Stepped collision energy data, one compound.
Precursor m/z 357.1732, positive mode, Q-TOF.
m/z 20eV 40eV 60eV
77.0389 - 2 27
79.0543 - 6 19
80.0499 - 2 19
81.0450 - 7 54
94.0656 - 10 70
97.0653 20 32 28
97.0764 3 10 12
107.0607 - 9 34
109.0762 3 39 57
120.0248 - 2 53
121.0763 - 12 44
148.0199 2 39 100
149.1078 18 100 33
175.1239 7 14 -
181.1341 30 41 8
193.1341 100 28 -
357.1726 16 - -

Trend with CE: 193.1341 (C11H17N2O+) dominant early, 148.0199 (C8H3FNO+) dominant late.
Which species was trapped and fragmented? [M+H]+
Which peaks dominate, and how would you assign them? 193.1341 C11H17N2O+; 181.1341 C10H17N2O+; 149.1078 C9H13N2+; 148.0199 C8H3FNO+; 121.0763 C7H9N2+; 120.0248 C7H3FN+; 109.0762 C6H9N2+; 107.0607 C6H7N2+
Formula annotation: C19H21FN4O2
Which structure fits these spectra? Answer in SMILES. CCn1cc(C2OCCCC2CNC(=O)c2ccc(F)c(C#N)c2)cn1
